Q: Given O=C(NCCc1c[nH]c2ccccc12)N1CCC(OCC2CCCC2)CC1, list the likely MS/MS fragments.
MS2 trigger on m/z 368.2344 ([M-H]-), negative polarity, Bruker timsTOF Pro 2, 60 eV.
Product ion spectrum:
97.066(100) "C6H9O-"|116.048(84)|130.066(69) "C9H8N-"|128.051(46) "C9H6N-"|130.064(15)|116.052(12) "C8H6N-"
